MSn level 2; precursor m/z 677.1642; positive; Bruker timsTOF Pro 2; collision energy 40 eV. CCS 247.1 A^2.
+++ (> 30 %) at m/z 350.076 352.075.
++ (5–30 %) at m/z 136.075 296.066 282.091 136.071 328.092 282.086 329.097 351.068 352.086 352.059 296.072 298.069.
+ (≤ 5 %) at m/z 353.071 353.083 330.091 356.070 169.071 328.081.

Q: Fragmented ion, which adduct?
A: [2M+Na]+
Q: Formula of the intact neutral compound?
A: C15H18ClNO5
Q: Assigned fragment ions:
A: 350.076 C15H18ClNNaO5+; 296.066 C12H16ClNNaO4+; 136.075 C8H10NO+
Q: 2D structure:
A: O=C(COc1ccccc1Cl)N1CCCC1(COC)C(=O)O
Q: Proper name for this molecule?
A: 1-[2-(2-chlorophenoxy)acetyl]-2-(methoxymethyl)pyrrolidine-2-carboxylic acid
